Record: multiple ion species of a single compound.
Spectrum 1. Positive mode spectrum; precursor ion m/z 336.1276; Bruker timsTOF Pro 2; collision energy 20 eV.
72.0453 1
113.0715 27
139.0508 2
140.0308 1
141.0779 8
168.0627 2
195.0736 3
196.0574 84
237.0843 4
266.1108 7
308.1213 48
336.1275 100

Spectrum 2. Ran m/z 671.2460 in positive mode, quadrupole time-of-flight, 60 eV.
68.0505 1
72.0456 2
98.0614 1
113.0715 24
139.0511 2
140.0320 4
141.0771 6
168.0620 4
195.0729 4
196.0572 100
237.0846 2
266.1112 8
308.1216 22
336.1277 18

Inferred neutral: 335.1203 from 336.1276 as [M+H]+, 335.1194 from 671.2460 as [2M+H]+
Molecular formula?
C15H15F2N5O2
Which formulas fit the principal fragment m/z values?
from the [M+H]+ precursor, 237.0843 C12H11F2N2O+; 196.0574 C10H8F2NO+; 113.0715 C5H9N2O+
What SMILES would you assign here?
N1(c2c(F)cccc2F)CC(NC(=O)Cc2cnnn2C)CC1=O
